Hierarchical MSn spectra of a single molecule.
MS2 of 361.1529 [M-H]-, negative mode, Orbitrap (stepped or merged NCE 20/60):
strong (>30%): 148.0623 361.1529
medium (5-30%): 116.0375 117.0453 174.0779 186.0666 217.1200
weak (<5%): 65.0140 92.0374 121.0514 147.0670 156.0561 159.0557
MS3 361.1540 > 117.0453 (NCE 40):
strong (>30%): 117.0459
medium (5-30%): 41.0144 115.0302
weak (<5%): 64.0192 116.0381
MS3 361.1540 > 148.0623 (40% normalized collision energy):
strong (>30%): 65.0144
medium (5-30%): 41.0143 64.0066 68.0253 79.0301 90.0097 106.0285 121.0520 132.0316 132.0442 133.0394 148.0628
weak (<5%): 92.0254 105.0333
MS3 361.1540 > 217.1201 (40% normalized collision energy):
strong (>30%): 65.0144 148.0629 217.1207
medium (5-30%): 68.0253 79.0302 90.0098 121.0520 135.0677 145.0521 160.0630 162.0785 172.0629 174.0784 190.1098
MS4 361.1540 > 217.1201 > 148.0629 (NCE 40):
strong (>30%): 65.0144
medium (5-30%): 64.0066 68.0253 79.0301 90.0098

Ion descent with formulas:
C18H17N8O- -(C11H12N6O)-> C7H5N2-
C18H17N8O- -(C12H11N3O)-> C6H6N5-
C18H17N8O- -(C8H4N2O)-> C10H13N6- -(C4H7N)-> C6H6N5-
formula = C18H18N8O
smiles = Cn1ncc2c(N3CCN(C(=O)c4ccc5nc[nH]c5c4)CC3)ncnc21
